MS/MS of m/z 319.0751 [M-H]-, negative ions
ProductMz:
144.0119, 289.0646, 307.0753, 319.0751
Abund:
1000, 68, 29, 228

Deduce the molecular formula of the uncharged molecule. C15H16N2O4S
Elemental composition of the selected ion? C15H15N2O4S-
Structure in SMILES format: Cn1cc(S(=O)(=O)N2CCCc3ccccc32)cc1C(=O)O
Which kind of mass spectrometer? Orbitrap ID-X
CE: NCE 15%
